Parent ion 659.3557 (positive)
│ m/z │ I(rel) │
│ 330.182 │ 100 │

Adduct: [2M+H]+
Neutral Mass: 329.1739
Formula: C18H23N3O3
Instrument: Bruker timsTOF Pro 2
Collision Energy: 20 eV
Ccs: 243.6
